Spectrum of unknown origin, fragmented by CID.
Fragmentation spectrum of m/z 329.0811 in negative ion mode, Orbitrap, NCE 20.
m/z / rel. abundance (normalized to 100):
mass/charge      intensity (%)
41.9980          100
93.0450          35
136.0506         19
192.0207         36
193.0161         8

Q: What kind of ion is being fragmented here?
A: [M-H]-
Q: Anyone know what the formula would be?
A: C16H15ClN4O2
Q: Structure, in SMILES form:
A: O=C(Nc1cccnc1)NC1CC(=O)N(c2ccc(Cl)cc2)C1
